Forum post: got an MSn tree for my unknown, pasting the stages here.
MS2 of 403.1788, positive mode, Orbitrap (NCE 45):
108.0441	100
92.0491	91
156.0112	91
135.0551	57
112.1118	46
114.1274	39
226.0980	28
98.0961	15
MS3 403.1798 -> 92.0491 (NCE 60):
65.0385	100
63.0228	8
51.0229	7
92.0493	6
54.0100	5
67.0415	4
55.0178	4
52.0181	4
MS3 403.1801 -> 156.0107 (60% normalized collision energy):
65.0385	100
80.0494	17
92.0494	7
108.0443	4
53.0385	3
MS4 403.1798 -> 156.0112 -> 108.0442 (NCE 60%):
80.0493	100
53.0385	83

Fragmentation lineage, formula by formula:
C20H27N4O3S+ -(C14H21N3O3S)-> C6H6N+
C20H27N4O3S+ -(C14H21N3O)-> C6H6NO2S+ -(OS)-> C6H6NO+
1. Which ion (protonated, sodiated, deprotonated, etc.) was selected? [M+H]+
2. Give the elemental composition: C20H26N4O3S
3. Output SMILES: CC1CC(C)CN(S(=O)(=O)c2ccc(NC(=O)NCc3cccnc3)cc2)C1
